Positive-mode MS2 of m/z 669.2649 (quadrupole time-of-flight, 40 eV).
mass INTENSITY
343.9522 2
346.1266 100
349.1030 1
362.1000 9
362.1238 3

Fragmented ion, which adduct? [2M+Na]+. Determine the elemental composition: C16H21NO6. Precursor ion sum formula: C32H42N2NaO12+. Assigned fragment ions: 346.1266 C16H21NNaO6+.
